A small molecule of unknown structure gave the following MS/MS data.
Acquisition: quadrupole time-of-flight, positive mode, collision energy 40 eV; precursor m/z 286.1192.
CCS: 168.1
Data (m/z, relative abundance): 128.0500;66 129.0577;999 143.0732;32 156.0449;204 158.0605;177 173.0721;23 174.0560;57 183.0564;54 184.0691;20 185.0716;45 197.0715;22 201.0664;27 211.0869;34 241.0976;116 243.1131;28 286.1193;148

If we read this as [M+H]+, the neutral should be 286.1192 - 1.0073 = 285.1119 Da.
Accurate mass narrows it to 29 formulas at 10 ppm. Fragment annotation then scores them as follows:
C8H21ClN5O2P -0.8 ppm, 75%
C15H15N3O3 +2.0 ppm, 99%
C10H16ClN7O +5.0 ppm, 75%
C9H16N7O2P +5.7 ppm, 99%
C8H12FN9O2 +7.5 ppm, 89%
Result: C15H15N3O3 (+2.0 ppm, RDBE 10). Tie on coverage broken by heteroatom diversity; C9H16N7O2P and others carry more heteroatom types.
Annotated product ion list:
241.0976 C14H13N2O2+, loss of formamide (or NH3 + CO) (CH3NO)
185.0716 C11H9N2O+, loss of C4H7NO2
183.0564 C11H7N2O+, loss of C4H9NO2
158.0605 C10H8NO+, loss of C5H8N2O2
156.0449 C10H6NO+, loss of C5H10N2O2
129.0577 C9H7N+, loss of C6H9N2O3
128.0500 C9H6N+, loss of C6H10N2O3
Substructure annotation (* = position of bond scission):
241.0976 *C1COCCN1C(=O)c1ccc2ncccc2c1
185.0716 *CN(*)C(=O)c1ccc2ncccc2c1
183.0564 *CN(*)C(=O)c1ccc2ncccc2c1
158.0605 *C(=O)c1ccc2ncccc2c1
The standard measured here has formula C15H15N3O3 and structure NC(=O)C1COCCN1C(=O)c1ccc2ncccc2c1.
